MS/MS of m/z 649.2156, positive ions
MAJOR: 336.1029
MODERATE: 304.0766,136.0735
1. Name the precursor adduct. [2M+Na]+
2. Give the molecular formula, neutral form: C15H17F2NO4
3. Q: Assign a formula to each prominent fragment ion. 136.0735 C6H11NNaO+
4. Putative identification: 1-[2-(2,6-difluorophenyl)acetyl]-2-(methoxymethyl)pyrrolidine-2-carboxylic acid
5. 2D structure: COCC1(C(=O)O)CCCN1C(=O)Cc1c(F)cccc1F
6. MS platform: Bruker timsTOF Pro 2
7. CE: stepped 20/40/60 eV
8. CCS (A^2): 227.9
